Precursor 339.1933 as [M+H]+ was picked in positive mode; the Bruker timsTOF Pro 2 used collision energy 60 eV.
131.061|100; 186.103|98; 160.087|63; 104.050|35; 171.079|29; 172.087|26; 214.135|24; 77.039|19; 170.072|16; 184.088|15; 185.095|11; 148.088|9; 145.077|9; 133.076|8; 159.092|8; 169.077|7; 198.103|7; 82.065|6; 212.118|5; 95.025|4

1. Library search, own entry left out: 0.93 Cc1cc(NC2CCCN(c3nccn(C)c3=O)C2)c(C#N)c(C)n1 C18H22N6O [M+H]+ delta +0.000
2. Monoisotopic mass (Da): 338.1855
3. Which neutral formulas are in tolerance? C18H22N6O (+1.5 ppm), C16H32FO2PS (+4.6 ppm), C17H26N2O5 (+5.5 ppm), C15H28F2N2O2S (+6.1 ppm), C12H27ClN6O3 (+8.0 ppm); 36 CHNOPSFCl formulas within 10 ppm
4. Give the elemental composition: C18H22N6O
5. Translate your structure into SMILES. CNC(=O)c1ccn(C2CCCN(c3cc(C)nc(C)c3C#N)C2)n1
